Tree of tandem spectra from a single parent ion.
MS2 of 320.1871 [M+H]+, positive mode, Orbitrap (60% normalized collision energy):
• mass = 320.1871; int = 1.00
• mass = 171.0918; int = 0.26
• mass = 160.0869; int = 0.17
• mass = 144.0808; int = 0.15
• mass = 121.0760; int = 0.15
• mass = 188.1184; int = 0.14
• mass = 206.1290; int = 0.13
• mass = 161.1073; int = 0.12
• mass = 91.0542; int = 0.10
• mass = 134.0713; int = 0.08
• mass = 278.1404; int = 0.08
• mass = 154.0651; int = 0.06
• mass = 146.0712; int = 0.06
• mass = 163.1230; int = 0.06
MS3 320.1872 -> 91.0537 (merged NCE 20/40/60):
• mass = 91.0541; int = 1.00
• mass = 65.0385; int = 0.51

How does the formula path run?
C19H22N5+ -(C12H15N5)-> C7H7+
1. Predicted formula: C19H21N5
2. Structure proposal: Cc1ccc(-c2nc3nc4c(c(N5CCCC5)n3n2)CCC4)cc1
